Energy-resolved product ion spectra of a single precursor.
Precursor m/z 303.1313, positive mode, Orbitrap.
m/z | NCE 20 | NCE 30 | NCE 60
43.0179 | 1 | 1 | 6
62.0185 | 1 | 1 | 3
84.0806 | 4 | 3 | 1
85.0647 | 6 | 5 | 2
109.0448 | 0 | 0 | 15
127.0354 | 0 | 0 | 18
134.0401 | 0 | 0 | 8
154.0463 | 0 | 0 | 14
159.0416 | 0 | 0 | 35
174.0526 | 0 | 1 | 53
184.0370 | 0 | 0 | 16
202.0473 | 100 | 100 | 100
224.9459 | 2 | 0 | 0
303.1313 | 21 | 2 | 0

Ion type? [M+H]+
Which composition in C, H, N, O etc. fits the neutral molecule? C14H17F3N2O2
Any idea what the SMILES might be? CNc1ccc(C(F)(F)F)cc1C(=O)NC1(C)CCOC1
